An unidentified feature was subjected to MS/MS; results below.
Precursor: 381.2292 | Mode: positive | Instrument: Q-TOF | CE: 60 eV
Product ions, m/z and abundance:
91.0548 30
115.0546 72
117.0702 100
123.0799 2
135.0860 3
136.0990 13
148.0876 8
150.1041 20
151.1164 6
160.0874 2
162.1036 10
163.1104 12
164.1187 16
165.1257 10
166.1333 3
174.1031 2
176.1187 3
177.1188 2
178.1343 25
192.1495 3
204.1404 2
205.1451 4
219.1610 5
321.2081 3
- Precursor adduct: [M+H]+
- Formula, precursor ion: C22H29N4O2+
- Product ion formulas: 178.1343 C10H16N3+, 164.1187 C9H14N3+, 162.1036 C9H12N3+, 148.0876 C8H10N3+, 136.0990 C8H12N2+, 117.0702 C9H9+, 115.0546 C9H7+, 91.0548 C7H7+
- What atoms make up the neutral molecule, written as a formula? C22H28N4O2
- IHD? 11
- Can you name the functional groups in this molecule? carboxylic acid; tertiary amine; aniline nitrogen; benzene ring; piperazine; pyrimidine
- Deduced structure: CC(C)(C)c1cc(N2CCN(CC=Cc3ccccc3)CC2)nc(C(=O)O)n1
